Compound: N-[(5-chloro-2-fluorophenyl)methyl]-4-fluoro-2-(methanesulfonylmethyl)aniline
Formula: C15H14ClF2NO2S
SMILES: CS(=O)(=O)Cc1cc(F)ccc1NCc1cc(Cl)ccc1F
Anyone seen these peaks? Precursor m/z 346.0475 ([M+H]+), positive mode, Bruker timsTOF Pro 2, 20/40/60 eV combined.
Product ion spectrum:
Intense (over 30%): 143.007; 266.055
Moderate (5 to 30%): 109.046; 124.057; 136.057; 230.079
Faint (up to 5%): 107.030; 211.080; 231.085; 246.048; 346.048
